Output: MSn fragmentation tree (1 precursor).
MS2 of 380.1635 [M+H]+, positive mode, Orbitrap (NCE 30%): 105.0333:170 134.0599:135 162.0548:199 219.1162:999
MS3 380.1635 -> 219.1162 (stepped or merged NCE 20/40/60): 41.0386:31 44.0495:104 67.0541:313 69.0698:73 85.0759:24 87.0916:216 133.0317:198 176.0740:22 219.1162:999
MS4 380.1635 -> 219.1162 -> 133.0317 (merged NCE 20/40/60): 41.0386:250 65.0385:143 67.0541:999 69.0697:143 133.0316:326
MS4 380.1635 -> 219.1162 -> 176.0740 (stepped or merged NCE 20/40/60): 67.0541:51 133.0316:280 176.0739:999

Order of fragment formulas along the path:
C18H26N3O4S+ -(C9H7NO2)-> C9H19N2O2S+ -(C4H10N2)-> C5H9O2S+
C18H26N3O4S+ -(C9H7NO2)-> C9H19N2O2S+ -(C2H5N)-> C7H14NO2S+
Q: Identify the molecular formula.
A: C18H25N3O4S
Q: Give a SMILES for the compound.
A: O=C(NCC(=O)N1CCN(C2CCS(=O)(=O)CC2)CC1)c1ccccc1
